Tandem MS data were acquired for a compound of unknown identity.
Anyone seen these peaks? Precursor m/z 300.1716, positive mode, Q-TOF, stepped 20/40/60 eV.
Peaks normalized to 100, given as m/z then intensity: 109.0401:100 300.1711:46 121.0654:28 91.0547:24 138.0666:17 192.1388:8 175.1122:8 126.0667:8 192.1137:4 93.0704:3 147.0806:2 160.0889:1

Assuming [M+H]+, what neutral mass results? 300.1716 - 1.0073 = 299.1643 Da.
Neutral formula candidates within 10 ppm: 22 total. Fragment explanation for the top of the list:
C10H21N9S +0.9 ppm, 100%
C17H21N3O2 +3.2 ppm, 100%
C12H22ClN7 +6.0 ppm, 100%
C12H19F2N7 -8.9 ppm, 100%
Tied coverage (C17H21N3O2 / C10H21N9S). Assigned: C17H21N3O2 | +3.2 ppm | RDBE 9
Fragment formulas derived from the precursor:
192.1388 C12H18NO+, loss of C5H4N2O
175.1122 C12H15O+, loss of C5H7N3O
138.0666 C6H8N3O+, loss of C11H14O
126.0667 C5H8N3O+, loss of C12H14O
121.0654 C8H9O+, loss of C9H13N3O
109.0401 C5H5N2O+, loss of C12H17NO
91.0547 C7H7+, loss of C10H15N3O2; benzyl/tropylium
Fragment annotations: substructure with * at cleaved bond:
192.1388 *N1CCCC1Cc1ccccc1OC
175.1122 *CCCC(*)Cc1ccccc1OC
138.0666 *CN(*)C(=O)c1cc(C)[nH]n1
126.0667 *N(*)C(=O)c1cc(C)[nH]n1
The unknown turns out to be 3-{2-[(2-methoxyphenyl)methyl]pyrrolidine-1-carbonyl}-5-methyl-1H-pyrazole; its formula is C17H21N3O2 and its SMILES is COc1ccccc1CC1CCCN1C(=O)c1cc(C)[nH]n1.
